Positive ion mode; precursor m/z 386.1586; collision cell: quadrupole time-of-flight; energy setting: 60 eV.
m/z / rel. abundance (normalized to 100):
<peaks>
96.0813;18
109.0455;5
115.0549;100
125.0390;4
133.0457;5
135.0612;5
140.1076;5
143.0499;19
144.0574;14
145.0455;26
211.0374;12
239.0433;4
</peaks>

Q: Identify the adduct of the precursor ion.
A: [M+H]+
Q: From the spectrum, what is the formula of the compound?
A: C19H22F3NO4
Q: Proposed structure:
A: O=C(O)CCC1CCCN(C(=O)C2CC2c2ccccc2OC(F)(F)F)C1
